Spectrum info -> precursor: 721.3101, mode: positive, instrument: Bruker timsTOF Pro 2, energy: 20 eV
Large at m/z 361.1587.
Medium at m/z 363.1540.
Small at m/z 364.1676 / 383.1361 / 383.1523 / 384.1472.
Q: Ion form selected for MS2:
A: [2M+H]+
Q: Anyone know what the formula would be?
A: C19H24N2O3S
